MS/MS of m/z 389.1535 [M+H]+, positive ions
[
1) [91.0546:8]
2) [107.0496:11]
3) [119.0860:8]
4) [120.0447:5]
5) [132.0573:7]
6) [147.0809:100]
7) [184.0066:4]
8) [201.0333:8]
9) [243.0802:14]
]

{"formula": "C20H24N2O4S", "groups": "amide; phenol; sulfonamide; benzene ring", "smiles": "C(=O)(NC1CCCc2c(O)cccc21)c1cccc(S(=O)(=O)NC(C)C)c1", "name": "N-(5-hydroxy-1,2,3,4-tetrahydronaphthalen-1-yl)-3-[(propan-2-yl)sulfamoyl]benzamide", "instrument": "Bruker timsTOF Pro 2", "collision_energy": "20/40/60 eV combined", "ccs": "200.2"}
